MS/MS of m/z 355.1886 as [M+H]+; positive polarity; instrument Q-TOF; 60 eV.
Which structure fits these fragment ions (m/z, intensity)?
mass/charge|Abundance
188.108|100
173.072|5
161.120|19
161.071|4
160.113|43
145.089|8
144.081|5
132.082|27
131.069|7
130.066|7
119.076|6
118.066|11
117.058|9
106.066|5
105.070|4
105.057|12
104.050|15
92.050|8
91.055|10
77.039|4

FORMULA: C18H22N6O2
SMILES: NC(=O)c1cn(C2CN(C(=O)c3ccc(N4CCCCC4)cc3)C2)nn1
NAME: 1-{1-[4-(piperidin-1-yl)benzoyl]azetidin-3-yl}-1H-1,2,3-triazole-4-carboxamide
